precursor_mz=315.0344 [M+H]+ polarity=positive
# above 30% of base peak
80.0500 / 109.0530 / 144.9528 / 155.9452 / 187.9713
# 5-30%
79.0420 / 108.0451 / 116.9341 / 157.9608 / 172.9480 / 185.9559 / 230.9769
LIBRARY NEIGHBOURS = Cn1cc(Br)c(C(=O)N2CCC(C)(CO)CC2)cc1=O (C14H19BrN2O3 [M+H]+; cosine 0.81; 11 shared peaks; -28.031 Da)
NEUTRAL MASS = 314.0266
FORMULA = C12H15BrN2O3
PRECURSOR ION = C12H16BrN2O3+
FRAGMENTS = 187.9713 C6H7BrNO+, 109.0530 C6H7NO+, 80.0500 C5H6N+
RDBE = 6
GROUPS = amide, pyridine, aryl bromide
SMILES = Cn1cc(Br)c(C(=O)NC2CCCOC2)cc1=O
INSTRUMENT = Bruker timsTOF Pro 2
COLLISION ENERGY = 60 eV
CCS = 164.5
